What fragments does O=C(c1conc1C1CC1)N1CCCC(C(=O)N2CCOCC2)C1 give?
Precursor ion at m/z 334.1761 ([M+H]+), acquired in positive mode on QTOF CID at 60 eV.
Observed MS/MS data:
68.0131 (81);
69.0697 (3);
70.0288 (8);
70.0653 (6);
80.0495 (17);
84.0807 (100);
88.0756 (34);
94.0655 (3);
100.0758 (4);
108.0451 (43);
110.0605 (5);
112.0760 (43);
114.0559 (9);
136.0400 (5);
170.1177 (10);
199.1445 (3)
Ion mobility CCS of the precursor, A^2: 179.4
